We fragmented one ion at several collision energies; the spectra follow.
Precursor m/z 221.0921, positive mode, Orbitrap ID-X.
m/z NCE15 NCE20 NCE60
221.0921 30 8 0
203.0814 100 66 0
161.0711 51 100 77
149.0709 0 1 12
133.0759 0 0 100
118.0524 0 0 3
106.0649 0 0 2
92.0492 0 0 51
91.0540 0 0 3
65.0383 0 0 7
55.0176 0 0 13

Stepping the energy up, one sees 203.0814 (C11H11N2O2+) lose its lead to 133.0759 (C8H9N2+).
Adduct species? [M+H]+
Major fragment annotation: 203.0814 C11H11N2O2+, 161.0711 C9H9N2O+, 149.0709 C8H9N2O+, 133.0759 C8H9N2+, 55.0176 C3H3O+
What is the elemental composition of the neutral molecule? C11H12N2O3
Enter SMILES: C(CC(=O)O)n1c(=O)n(C)c2ccccc21
